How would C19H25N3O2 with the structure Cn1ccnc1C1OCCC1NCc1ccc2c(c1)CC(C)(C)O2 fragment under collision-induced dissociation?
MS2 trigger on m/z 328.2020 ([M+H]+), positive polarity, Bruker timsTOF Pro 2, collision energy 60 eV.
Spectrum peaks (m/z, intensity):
strong (>30%): 91.0548 119.0497 161.0966
medium (5-30%): 105.0704 133.0653 128.0627 143.0858 146.0722
